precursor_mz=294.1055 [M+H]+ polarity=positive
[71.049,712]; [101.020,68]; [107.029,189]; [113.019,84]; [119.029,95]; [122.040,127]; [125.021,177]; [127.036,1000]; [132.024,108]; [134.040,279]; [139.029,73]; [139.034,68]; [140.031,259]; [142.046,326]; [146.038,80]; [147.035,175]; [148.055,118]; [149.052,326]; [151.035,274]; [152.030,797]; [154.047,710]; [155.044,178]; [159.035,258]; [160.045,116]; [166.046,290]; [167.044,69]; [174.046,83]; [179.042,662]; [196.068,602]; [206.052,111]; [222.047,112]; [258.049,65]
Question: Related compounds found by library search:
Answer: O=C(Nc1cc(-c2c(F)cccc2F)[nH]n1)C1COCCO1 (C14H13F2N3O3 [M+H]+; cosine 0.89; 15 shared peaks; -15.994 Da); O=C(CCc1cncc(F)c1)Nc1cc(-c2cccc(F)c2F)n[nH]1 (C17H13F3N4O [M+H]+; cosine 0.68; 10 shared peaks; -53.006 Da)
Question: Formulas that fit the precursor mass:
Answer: C6H15ClF3N7O (+1.2 ppm), C14H13F2N3O2 (+2.2 ppm), C10H20N3O3PS (+6.6 ppm); 33 CHNOPSFCl formulas within 10 ppm
Question: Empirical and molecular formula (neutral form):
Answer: C14H13F2N3O2
Question: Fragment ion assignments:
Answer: 196.068 C9H8F2N3+; 179.042 C9H5F2N2+; 71.049 C4H7O+
Question: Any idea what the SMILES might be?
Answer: O=C(Nc1cc(-c2c(F)cccc2F)[nH]n1)C1CCCO1
Question: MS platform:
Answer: Bruker timsTOF Pro 2
Question: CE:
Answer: 60 eV
Question: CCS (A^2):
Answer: 163.9
